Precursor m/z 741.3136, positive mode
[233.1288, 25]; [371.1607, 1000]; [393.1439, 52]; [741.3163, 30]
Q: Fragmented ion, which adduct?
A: [2M+H]+
Q: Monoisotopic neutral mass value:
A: 370.1529
Q: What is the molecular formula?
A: C20H22N2O5
Q: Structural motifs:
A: carboxylic acid; amide; lactam; benzene ring; furan
Q: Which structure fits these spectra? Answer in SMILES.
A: Cc1oc(CN(C)C(=O)C2CC(=O)N(Cc3ccccc3)C2)cc1C(=O)O
Q: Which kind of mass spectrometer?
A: Bruker timsTOF Pro 2
Q: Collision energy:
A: 20 eV
Q: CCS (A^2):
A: 259.6
